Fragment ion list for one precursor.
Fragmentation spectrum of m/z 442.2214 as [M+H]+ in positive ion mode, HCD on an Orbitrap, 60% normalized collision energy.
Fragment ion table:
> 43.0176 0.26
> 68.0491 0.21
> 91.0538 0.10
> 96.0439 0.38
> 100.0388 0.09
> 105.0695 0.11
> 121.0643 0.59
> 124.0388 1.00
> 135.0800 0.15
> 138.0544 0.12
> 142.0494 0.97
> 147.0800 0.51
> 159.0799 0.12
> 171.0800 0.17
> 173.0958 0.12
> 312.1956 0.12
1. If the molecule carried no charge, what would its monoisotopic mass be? 441.2151
2. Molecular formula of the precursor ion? C25H32NO6+
3. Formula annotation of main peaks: 147.0800 C10H11O+; 142.0494 C6H8NO3+; 124.0388 C6H6NO2+; 121.0643 C8H9O+; 96.0439 C5H6NO+
4. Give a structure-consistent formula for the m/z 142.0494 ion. C6H8NO3+
5. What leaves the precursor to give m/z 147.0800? C15H21NO5
6. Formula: C25H31NO6
7. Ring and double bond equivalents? 11
8. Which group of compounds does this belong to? Pregnane steroids
9. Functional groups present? ester; ketone; alcohol; steroid-type tetracycle
10. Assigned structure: CC(=O)OCC(=O)C12N=C(C)OC1CC1C3CCC4=CC(=O)C=CC4(C)C3C(O)CC12C
11. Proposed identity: Deflazacort
